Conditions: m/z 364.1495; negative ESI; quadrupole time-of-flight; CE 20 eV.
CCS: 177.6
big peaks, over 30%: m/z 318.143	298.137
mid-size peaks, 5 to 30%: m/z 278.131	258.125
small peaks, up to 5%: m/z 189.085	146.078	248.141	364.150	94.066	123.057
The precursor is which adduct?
[M+HCOO]-
Formula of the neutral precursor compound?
C14H20F3N3O2
Resolved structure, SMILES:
Cc1noc(C)c1CNC(=O)NC(C1CCCC1)C(F)(F)F
